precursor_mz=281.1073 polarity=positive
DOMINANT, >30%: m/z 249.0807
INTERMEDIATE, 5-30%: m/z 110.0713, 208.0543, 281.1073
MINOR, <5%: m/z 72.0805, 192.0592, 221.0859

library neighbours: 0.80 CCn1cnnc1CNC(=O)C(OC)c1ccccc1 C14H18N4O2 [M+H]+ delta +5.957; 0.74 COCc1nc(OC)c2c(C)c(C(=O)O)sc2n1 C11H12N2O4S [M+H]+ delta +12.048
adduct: [M+H]+
candidate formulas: C10H10F2N8 (+1.3 ppm), C9H17FN4O3S (-1.8 ppm), C12H16N4O2S (+2.2 ppm), C7H11F3N8O (-2.7 ppm), C10H21N2O3PS (-3.7 ppm); 15 CHNOPSFCl formulas within 5 ppm
formula: C12H16N4O2S
precursor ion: C12H17N4O2S+
fragments: 249.0807 C11H13N4OS+; 221.0859 C10H13N4S+; 110.0713 C5H8N3+
smiles: COCc1nc(C)c(C(=O)N(C)c2cnn(C)c2)s1
instrument: Orbitrap ID-X
collision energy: NCE 15
